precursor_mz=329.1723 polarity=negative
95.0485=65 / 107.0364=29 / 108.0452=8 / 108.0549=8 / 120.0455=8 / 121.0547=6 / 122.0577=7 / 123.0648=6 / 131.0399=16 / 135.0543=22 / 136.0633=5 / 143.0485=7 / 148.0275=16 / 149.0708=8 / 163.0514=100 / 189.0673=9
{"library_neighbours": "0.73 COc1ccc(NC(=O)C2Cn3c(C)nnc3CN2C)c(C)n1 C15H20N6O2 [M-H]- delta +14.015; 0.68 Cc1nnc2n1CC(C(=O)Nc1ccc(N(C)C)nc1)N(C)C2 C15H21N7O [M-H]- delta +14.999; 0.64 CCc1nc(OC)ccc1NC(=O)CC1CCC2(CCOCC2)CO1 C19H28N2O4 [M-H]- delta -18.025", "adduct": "[M-H]-", "formula": "C16H22N6O2", "precursor_ion": "C16H21N6O2-", "fragments": "189.0673 C10H9N2O2-, 163.0514 C8H7N2O2-, 108.0549 C5H6N3-, 108.0452 C6H6NO-, 107.0364 C4H3N4-", "smiles": "CCc1nc(OC)ccc1NC(=O)C1Cn2c(C)nnc2CN1C", "name": "N-(2-ethyl-6-methoxypyridin-3-yl)-3,7-dimethyl-5H,6H,7H,8H-[1,2,4]triazolo[4,3-a]pyrazine-6-carboxamide", "instrument": "Bruker timsTOF Pro 2", "collision_energy": "60 eV", "ccs": "255.8"}
